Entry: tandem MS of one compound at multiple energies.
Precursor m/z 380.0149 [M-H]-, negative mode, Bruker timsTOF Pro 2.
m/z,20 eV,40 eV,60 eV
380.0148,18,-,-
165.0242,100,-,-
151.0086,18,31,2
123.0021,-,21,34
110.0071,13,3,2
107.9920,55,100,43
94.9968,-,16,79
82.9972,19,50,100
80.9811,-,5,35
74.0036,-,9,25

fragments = 82.9972 C4H3S-; 80.9811 C4HS-
formula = C15H13Cl2N5OS
smiles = O=C(Cn1nnc(-c2cccs2)n1)NCCc1ccc(Cl)cc1Cl
